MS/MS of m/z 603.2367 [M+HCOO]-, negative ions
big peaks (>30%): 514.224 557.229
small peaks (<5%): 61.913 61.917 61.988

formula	C30H31FN6O4
groups	amide, methoxy, benzene ring, pyrazole, aryl fluoride
smiles	COc1c(C)cc(NC(=O)c2nn(Cc3ccc(F)cc3)c3c2CN(C(=O)c2ccc[nH]2)CC3(C)C(N)=O)cc1C
instrument	Orbitrap ID-X
collision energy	20% (normalized)
